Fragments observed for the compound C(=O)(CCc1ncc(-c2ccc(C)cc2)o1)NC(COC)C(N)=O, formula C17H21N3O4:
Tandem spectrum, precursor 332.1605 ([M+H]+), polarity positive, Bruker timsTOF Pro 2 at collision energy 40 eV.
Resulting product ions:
major (over 30%):
172.077 [C11H10NO+] 117.071 214.087 [C13H12NO2+]
moderate (5 to 30%):
131.086
minor (up to 5%):
186.092 [C12H12NO+]
Collision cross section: 182.4
